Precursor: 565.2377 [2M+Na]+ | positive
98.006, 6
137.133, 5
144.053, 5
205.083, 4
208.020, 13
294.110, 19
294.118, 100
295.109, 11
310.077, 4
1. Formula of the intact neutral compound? C13H21NO3S
2. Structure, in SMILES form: CCCOc1cc(C)c(C)cc1S(=O)(=O)N(C)C
3. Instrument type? Bruker timsTOF Pro 2
4. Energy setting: 60 eV
5. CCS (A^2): 233.8
